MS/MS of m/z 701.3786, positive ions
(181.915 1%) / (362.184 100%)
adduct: [2M+Na]+
neutral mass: 339.1947
formula: C20H25N3O2
precursor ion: C40H50N6NaO4+
fragments: 362.184 C20H25N3NaO2+
instrument: Bruker timsTOF Pro 2
collision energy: 60 eV
ccs: 267.9
